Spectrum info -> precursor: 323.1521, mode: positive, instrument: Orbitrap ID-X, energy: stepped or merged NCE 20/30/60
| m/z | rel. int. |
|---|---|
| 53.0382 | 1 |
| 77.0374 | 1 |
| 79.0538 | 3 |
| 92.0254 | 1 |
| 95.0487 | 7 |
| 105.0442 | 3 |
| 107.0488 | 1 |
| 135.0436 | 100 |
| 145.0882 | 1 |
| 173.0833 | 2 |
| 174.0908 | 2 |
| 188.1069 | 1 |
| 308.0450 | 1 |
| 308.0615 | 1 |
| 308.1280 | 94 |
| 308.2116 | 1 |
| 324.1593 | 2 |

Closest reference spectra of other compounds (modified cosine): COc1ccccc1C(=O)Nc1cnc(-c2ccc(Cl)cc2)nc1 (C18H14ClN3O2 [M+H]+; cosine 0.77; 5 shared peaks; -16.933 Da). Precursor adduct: [M]+. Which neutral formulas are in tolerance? C13H21N7OS (-0.6 ppm), C20H21NO3 (+1.6 ppm), C12H22F5NO3 (+2.1 ppm), C18H23F2NS (+2.2 ppm); 16 CHNOPSFCl formulas within 5 ppm. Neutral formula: C20H21NO3.
